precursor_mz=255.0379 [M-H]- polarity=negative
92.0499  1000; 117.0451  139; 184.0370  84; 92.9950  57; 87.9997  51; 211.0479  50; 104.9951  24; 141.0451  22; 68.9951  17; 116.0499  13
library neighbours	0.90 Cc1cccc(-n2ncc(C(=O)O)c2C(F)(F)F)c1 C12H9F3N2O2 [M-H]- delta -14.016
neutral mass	256.0460
candidate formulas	C14H6F2N2O (+1.4 ppm), C7H14FN2O3PS (+1.9 ppm), C11H7F3N2O2 (-3.1 ppm), C6H10F2N4O3S (+3.9 ppm); 15 CHNOPSFCl formulas within 5 ppm
formula	C11H7F3N2O2
neutral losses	CO2 (carbon dioxide) to 211.0479
smiles	O=C(O)c1cnn(-c2ccccc2)c1C(F)(F)F
name	1-phenyl-5-(trifluoromethyl)-1H-pyrazole-4-carboxylic acid
instrument	Orbitrap ID-X
collision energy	60% (normalized)
